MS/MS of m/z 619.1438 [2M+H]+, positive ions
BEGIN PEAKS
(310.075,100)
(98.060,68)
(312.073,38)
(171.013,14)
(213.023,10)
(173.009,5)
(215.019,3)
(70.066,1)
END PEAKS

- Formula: C14H13ClFN3O2
- Substructure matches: lactam; benzene ring; aryl fluoride; aryl chloride
- Identity: 6-{[3-(4-chloro-2-fluorophenyl)-1,2,4-oxadiazol-5-yl]methyl}piperidin-2-one
- In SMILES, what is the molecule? O=C1CCCC(Cc2nc(-c3ccc(Cl)cc3F)no2)N1
- Instrument: Bruker timsTOF Pro 2
- Energy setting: stepped 20/40/60 eV
- CCS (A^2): 228.6
